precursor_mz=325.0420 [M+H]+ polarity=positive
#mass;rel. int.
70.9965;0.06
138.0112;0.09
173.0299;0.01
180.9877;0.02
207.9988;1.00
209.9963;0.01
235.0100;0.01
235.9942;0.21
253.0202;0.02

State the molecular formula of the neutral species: C14H13ClN2O3S. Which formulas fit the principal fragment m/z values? 235.9942 C11H7ClNOS+, 207.9988 C10H7ClNS+. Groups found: carboxylic acid; amide; benzene ring; thiazole; aryl chloride. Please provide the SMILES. O=C(O)CCNC(=O)Cc1csc(-c2ccccc2Cl)n1. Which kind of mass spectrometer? Bruker timsTOF Pro 2. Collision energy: 40 eV. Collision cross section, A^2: 173.7.
